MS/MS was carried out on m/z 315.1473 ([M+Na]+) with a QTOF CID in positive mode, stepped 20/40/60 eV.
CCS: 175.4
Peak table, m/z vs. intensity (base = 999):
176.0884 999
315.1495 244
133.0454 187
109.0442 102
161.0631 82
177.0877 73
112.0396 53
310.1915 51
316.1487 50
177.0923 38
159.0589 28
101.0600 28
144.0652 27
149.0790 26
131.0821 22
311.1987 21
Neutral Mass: 292.1587
Fragments: 176.0884 C11H11FN+, 161.0631 C10H8FN+, 133.0454 C9H6F+, 112.0396 C5H6NO2+, 109.0442 C7H6F+
Formula: C16H21FN2O2
Rdbe: 7
Smiles: CCC(NC(=O)C1CCCC(=O)N1)c1ccc(C)c(F)c1
